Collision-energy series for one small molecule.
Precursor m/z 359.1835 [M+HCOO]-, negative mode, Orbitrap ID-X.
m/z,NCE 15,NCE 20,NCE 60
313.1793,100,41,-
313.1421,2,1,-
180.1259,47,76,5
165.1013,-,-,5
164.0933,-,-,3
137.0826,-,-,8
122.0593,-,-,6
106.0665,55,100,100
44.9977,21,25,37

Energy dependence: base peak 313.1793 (C16H21N6O-) at low CE -> 106.0665 (C7H8N-) at high CE.
1. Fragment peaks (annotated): 313.1793 C16H21N6O-, 180.1259 C8H14N5-, 106.0665 C7H8N-
2. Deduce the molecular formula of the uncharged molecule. C16H22N6O
3. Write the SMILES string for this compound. Cc1ccccc1NC(=O)Nc1cnc(N(C)C)nc1N(C)C
